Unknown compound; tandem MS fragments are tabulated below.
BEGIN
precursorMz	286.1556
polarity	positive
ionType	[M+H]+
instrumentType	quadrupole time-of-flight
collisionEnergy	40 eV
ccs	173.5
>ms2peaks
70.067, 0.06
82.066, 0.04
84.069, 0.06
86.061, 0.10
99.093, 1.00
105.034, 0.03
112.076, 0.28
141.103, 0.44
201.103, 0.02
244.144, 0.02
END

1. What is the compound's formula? C16H19N3O2
2. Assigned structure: CC(=O)N1CCN(Cc2cc(-c3ccccc3)on2)CC1
